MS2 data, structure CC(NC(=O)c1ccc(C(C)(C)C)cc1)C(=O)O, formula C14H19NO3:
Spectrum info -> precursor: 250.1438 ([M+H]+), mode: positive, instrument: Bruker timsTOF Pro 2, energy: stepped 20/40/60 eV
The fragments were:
over 30% at m/z 161.0967 [C11H13O+].
5 to 30% at m/z 91.0546 105.0705 117.0701 [C9H9+] 118.0775 [C9H10+] 133.1019 [C10H13+] 146.0731 [C10H10O+].
up to 5% at m/z 77.0386 [C6H5+].
CCS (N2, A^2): 162.9
